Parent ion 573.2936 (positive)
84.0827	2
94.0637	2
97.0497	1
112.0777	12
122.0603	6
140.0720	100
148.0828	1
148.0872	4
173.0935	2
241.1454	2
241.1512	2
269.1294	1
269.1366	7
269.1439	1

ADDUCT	[2M+H]+
FORMULA	C15H18N4O2
PRECURSOR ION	C30H37N8O4+
SMILES	c1cc2c(C)n[nH]c2cc1NC(=O)CC1CCN(C)C1=O
INSTRUMENT	Bruker timsTOF Pro 2
COLLISION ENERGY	60 eV
CCS	235.4
